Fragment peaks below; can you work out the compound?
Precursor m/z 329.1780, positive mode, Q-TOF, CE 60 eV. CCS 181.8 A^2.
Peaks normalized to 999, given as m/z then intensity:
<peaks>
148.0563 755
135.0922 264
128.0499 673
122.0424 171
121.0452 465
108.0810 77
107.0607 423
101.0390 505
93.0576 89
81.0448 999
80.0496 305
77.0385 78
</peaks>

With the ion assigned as [M+H]+, the free molecule has mass 329.1780 - 1.0073 = 328.1707.
Elemental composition C18H21FN4O (+2.4 ppm, RDBE 10), picked from 40 formulas within 10 ppm.
Key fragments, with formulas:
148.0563 C9H7FN+, loss of C9H15N3O
135.0922 C8H11N2+, loss of C10H11FN2O
128.0499 C9H6N+, loss of C9H16FN3O
122.0424 C7H5FN+, loss of C11H17N3O
121.0452 C8H6F+, loss of C10H16N4O
107.0607 C6H7N2+, loss of C12H15FN2O
101.0390 C8H5+, loss of C10H17FN4O
81.0448 C4H5N2+, loss of C14H17FN2O
80.0496 C5H6N+, loss of C13H16FN3O
For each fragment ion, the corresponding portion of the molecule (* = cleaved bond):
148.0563 *C(C)c1ccc(C#N)c(F)c1
128.0499 *c1cc(C(*)C)ccc1C#N
122.0424 *c1ccc(C#N)c(F)c1
121.0452 *c1ccc(C(*)C)cc1F
Thus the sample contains 2-fluoro-4-[1-({[(2R,3S)-2-(1H-pyrazol-5-yl)oxan-3-yl]methyl}amino)ethyl]benzonitrile (C18H21FN4O), drawn as CC(NCC1CCCOC1c1ccn[nH]1)c1ccc(C#N)c(F)c1.
